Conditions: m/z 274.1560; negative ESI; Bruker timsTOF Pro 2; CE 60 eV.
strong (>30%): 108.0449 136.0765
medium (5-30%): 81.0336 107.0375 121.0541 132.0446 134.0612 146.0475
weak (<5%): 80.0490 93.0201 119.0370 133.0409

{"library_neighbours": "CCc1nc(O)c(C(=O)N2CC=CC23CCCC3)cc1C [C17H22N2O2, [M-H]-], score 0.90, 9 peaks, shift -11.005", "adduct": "[M-H]-", "formula": "C15H21N3O2", "precursor_ion": "C15H20N3O2-", "smiles": "CCc1nc(O)c(C(=O)NC2CC3(C2)CC3N)cc1C"}
